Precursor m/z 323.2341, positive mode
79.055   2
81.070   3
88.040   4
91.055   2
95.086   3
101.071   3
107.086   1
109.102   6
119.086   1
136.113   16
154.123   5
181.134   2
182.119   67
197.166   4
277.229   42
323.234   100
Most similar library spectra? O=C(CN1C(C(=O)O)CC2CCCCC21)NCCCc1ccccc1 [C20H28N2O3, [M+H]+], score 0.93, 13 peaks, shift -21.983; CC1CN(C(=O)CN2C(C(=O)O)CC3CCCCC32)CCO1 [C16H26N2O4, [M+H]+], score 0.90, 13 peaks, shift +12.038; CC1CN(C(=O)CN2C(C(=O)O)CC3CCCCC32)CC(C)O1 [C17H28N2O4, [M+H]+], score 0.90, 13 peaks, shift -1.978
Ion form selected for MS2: [M+H]+
Monoisotopic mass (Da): 322.2256
Candidate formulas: C16H35O4P (-1.5 ppm), C18H30N2O3 (+3.7 ppm), C15H34N2O3S (-6.8 ppm), C23H30O (-8.8 ppm), C15H32ClFN4 (-9.7 ppm); 16 CHNOPSFCl formulas within 10 ppm
Molecular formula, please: C18H30N2O3
Groups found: carboxylic acid, amide, tertiary amine, pyrrolidine
Please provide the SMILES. C1(NC(=O)CN2C(C(=O)O)CC3CCCCC32)CCCCCC1
Which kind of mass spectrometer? Bruker timsTOF Pro 2
CE: 20/40/60 eV combined
Collision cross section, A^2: 184.9
